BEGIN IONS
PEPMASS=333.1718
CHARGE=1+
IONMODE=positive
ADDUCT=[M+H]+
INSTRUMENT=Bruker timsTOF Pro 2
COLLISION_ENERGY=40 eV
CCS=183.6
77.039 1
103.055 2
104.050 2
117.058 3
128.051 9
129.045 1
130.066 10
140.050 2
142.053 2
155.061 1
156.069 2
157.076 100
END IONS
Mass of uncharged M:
332.1637
MolecularFormula:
C20H20N4O
IHD?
13
Can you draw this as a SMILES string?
NC(=O)C1Cc2ccccc2CN1Cc1cnn(-c2ccccc2)c1
